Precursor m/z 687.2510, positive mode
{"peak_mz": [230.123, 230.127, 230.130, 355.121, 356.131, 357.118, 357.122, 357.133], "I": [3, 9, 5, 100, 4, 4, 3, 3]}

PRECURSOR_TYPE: [2M+Na]+. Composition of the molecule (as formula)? C16H20N4O2S. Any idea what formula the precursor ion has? C32H40N8NaO4S2+. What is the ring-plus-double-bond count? 9. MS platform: Bruker timsTOF Pro 2. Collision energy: 40 eV. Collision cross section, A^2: 245.9.
